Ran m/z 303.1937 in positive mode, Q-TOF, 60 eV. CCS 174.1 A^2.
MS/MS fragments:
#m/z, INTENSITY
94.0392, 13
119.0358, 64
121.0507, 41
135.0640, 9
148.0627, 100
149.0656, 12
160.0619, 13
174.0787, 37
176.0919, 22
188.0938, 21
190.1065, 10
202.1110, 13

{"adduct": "[M+H]+", "formula": "C15H22N6O", "smiles": "CCn1cnc2c(NCC3CN(C4CC4)CCO3)ncnc21", "name": "N-[(4-cyclopropylmorpholin-2-yl)methyl]-9-ethyl-9H-purin-6-amine"}
